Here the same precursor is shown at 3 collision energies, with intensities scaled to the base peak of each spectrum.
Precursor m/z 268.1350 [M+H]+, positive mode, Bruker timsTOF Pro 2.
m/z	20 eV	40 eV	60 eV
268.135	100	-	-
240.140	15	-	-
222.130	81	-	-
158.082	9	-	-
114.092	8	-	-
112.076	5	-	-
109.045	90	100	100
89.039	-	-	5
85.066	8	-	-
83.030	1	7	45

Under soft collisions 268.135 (C14H19FNO3+) leads; under hard collisions 109.045 (C7H6F+) leads.
Question: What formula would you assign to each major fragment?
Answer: 240.140 C13H19FNO2+, 222.130 C13H17FNO+, 109.045 C7H6F+
Question: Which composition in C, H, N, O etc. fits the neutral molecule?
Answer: C14H18FNO3
Question: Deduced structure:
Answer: O=C(O)CN(Cc1cccc(F)c1)CC1CCCO1
Question: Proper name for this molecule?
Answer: 2-{[(3-fluorophenyl)methyl][(oxolan-2-yl)methyl]amino}acetic acid
